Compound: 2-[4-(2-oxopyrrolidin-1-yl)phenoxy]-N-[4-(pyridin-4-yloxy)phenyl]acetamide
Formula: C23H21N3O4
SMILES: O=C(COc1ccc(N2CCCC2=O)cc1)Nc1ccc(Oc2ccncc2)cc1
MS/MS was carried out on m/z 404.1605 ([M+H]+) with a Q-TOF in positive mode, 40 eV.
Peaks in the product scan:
176.0713 84 C10H10NO2+
177.0788 62 C10H11NO2+
185.0844 82
186.0799 109 C11H10N2O+
187.0862 56 C11H11N2O+
190.0871 110 C11H12NO2+
227.0824 999 C13H11N2O2+
404.1602 107 C23H22N3O4+
